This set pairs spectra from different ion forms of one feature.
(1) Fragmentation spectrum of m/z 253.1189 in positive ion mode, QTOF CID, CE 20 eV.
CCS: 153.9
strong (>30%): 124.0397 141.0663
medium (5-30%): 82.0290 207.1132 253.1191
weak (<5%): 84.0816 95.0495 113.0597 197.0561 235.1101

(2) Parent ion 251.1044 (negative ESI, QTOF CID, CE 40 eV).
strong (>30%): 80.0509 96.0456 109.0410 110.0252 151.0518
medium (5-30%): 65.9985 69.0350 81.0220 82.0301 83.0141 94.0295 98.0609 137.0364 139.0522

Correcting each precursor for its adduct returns 252.1116 from 253.1189 as [M+H]+; 252.1117 from 251.1044 as [M-H]-.
1. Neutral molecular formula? C12H16N2O4
2. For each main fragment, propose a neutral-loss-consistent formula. from the [M-H]- precursor, 151.0518 C7H7N2O2-; 110.0252 C5H4NO2-; 109.0410 C5H5N2O-; 96.0456 C5H6NO-; 80.0509 C5H6N-
3. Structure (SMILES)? C=C(C)CC(NC(=O)c1c(C)noc1C)C(=O)O
